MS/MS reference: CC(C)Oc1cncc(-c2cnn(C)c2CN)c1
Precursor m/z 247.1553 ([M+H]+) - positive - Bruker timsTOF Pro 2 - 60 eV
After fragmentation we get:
MZ;int
118.0532;0.636
119.0602;0.355
133.0652;0.473
144.0547;1.000
145.0517;0.473
188.0823;0.514
